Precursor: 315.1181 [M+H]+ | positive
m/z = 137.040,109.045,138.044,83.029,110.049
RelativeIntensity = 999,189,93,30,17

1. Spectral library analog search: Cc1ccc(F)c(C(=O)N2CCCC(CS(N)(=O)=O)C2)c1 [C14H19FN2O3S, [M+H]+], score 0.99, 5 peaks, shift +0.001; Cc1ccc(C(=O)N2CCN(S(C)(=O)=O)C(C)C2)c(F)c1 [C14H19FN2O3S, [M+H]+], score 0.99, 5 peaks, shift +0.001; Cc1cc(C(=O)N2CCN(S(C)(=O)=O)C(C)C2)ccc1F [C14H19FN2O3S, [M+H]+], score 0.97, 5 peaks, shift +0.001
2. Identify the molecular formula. C14H19FN2O3S
3. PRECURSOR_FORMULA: C14H20FN2O3S+
4. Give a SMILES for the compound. Cc1ccc(F)c(C(=O)N2CCN(S(C)(=O)=O)C(C)C2)c1
5. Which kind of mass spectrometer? Bruker timsTOF Pro 2
6. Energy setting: 40 eV
7. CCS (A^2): 165.0
